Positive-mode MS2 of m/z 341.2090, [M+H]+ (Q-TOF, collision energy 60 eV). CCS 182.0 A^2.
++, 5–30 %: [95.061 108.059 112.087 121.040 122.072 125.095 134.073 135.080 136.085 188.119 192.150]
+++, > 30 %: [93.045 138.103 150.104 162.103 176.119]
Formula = C18H24N6O
Smiles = Cc1ccc(C(=O)N2CC(c3nc(C(C)C)n[nH]3)C(C3CC3)C2)nn1
